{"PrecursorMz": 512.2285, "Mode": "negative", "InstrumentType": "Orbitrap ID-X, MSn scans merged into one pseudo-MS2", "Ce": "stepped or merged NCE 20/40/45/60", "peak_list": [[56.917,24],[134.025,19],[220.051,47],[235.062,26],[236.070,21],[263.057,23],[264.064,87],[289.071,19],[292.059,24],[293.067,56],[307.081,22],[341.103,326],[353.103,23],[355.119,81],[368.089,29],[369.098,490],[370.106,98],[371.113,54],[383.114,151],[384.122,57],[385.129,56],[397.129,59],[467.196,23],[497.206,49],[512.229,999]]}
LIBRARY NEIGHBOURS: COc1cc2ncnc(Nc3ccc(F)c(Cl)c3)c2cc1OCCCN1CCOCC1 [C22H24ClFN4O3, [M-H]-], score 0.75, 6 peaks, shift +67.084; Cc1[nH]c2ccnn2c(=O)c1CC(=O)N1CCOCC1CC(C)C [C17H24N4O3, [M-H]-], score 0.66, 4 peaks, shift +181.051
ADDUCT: [M-H]-
FORMULA: C29H31N5O4
FRAGMENTS: 383.114 C22H15N4O3-, 369.098 C21H13N4O3-, 341.103 C20H13N4O2-
CLASS: Benzenoids > Benzene and substituted derivatives > Anilides
SMILES: COc1cc2c(Nc3ccc(NC(=O)c4ccccc4)cc3)ncnc2cc1OCCCN1CCOCC1
